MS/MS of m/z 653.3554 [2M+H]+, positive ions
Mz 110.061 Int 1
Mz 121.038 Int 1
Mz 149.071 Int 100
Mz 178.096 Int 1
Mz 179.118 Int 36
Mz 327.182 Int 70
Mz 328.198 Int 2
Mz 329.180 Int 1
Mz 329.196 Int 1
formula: C18H22N4O2
precursor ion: C36H45N8O4+
fragments: 327.182 C18H23N4O2+, 179.118 C10H15N2O+, 149.071 C8H9N2O+
groups: amide, pyridine, pyrrolidine, pyrazole
smiles: O=C(c1[nH]nc2c1CCCC2)N1CCC(OCc2ccncc2)C1
instrument: Bruker timsTOF Pro 2
collision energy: 60 eV
ccs: 248.2
